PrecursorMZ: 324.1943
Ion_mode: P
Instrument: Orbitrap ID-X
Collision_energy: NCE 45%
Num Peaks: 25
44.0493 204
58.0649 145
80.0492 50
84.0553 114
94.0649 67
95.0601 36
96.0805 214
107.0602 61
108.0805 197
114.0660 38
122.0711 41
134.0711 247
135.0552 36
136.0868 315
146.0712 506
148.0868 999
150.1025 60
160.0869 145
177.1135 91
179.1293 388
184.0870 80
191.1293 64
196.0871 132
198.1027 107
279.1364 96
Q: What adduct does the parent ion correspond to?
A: [M+H]+
Q: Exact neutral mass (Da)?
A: 323.1858
Q: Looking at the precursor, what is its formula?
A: C17H22N7+
Q: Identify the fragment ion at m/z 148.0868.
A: C8H10N3+
Q: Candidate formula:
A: C17H21N7
Q: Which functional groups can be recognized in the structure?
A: tertiary amine, aniline nitrogen, nitrile, pyridine, pyrrolidine
Q: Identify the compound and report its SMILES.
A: Cc1nc(C2CN(C)CC23CN(c2ccc(C#N)c(C)n2)C3)n[nH]1
